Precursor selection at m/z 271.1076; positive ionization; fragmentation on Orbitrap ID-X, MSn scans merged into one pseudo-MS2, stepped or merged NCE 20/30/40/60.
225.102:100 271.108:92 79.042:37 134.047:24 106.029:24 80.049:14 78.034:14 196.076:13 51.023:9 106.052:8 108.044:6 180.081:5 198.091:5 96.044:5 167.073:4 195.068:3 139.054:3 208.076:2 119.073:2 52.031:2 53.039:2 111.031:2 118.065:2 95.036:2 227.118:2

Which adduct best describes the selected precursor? [M+H]+. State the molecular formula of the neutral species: C15H14N2O3. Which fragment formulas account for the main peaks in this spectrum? 225.102 C14H13N2O+; 134.047 C7H6N2O+; 106.029 C6H4NO+; 80.049 C5H6N+; 79.042 C5H5N+. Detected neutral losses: CH2O2 (formic acid (or H2O + CO)) to 225.102. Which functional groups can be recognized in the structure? carboxylic acid, amide, benzene ring, pyridine. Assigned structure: c1ncccc1C(=O)NC(Cc1ccccc1)C(=O)O.
